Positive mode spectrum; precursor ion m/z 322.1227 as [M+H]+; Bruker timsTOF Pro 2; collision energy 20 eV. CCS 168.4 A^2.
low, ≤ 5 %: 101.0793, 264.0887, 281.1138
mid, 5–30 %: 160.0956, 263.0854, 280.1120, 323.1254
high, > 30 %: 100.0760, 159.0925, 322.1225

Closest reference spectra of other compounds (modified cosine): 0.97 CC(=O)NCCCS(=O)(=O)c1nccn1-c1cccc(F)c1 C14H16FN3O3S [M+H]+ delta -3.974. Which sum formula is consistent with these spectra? C15H19N3O3S. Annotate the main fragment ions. 280.1120 C13H18N3O2S+, 263.0854 C13H15N2O2S+, 159.0925 C10H11N2+, 100.0760 C5H10NO+. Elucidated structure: CC(=O)NCCCS(=O)(=O)c1nccn1-c1ccccc1C. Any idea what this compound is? N-(3-{[1-(2-methylphenyl)-1H-imidazol-2-yl]sulfonyl}propyl)acetamide.
